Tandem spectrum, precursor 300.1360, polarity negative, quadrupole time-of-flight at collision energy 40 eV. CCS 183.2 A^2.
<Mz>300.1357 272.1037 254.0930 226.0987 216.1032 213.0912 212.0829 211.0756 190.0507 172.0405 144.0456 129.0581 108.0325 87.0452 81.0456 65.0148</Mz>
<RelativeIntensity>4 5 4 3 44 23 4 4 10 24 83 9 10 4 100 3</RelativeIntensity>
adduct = [M-H]-
neutral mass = 301.1426
precursor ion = C16H18N3O3-
fragments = 172.0405 C10H6NO2-; 144.0456 C9H6NO-; 81.0456 C4H5N2-
formula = C16H19N3O3
groups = ester, amide, benzene ring, pyrazole
smiles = CCOC(=O)CCc1ccc(NC(=O)c2cc(C)n[nH]2)cc1
